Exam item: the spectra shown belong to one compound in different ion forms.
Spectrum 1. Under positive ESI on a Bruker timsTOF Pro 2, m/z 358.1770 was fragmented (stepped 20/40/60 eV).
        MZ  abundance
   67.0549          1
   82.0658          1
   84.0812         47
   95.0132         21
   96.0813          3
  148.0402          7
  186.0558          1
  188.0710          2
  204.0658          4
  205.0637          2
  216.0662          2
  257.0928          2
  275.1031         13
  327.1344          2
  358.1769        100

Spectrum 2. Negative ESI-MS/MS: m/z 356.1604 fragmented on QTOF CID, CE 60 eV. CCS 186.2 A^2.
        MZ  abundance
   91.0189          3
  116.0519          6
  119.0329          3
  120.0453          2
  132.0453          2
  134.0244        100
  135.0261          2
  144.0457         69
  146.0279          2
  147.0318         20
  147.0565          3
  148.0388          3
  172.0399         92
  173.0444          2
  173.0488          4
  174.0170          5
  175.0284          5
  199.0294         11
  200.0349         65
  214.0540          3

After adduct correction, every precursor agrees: 357.1697 from 358.1770 as [M+H]+, 357.1677 from 356.1604 as [M-H]-.
1. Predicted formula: C19H23N3O4
2. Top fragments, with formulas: from the [M+H]+ precursor, 275.1031 C14H15N2O4+, 204.0658 C11H10NO3+, 148.0402 C8H6NO2+, 95.0132 C5H3O2+, 84.0812 C5H10N+
3. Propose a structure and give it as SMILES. CN(C(=O)COc1cccc(NC(=O)c2ccco2)c1)C1CCNCC1
